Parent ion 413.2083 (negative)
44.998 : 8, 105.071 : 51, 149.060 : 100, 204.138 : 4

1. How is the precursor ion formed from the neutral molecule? [M+HCOO]-
2. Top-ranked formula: C22H28N2O3
3. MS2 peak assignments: 149.060 C9H9O2-; 105.071 C8H9-
4. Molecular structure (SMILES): c1c(C)cc(C(=O)N(NC(=O)c2cccc(OC)c2C)C(C)(C)C)cc1C
5. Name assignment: Methoxyfenozide
6. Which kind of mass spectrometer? Orbitrap ID-X
7. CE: NCE 60%
